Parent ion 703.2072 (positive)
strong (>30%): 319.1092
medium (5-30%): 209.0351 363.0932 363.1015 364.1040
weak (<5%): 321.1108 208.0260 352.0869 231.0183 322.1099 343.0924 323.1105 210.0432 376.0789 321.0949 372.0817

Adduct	[2M+Na]+
Neutral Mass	340.1093
Formula	C15H20N2O5S
Fragments	209.0351 C7H10N2NaO2S+
Smiles	CNS(=O)(=O)c1cccc(NC(=O)C(C(=O)O)C2CCCC2)c1
Name	2-cyclopentyl-2-{[3-(methylsulfamoyl)phenyl]carbamoyl}acetic acid
Instrument	Bruker timsTOF Pro 2
Collision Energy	40 eV
Ccs	250.8
